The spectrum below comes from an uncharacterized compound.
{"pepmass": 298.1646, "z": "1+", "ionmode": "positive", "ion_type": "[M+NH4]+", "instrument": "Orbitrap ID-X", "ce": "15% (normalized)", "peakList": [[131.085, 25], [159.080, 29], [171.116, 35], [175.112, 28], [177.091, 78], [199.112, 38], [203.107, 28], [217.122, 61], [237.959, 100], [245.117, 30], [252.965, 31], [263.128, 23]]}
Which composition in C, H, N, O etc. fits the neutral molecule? C15H20O5
Structural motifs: lactone
Structure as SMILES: C=C1C(=O)OC2OC3(C)CCC4C(C)CCC1C24OO3
What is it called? Artemisitene
Reported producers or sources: Artemisia carvifolia, Artemisia apiacea, among others
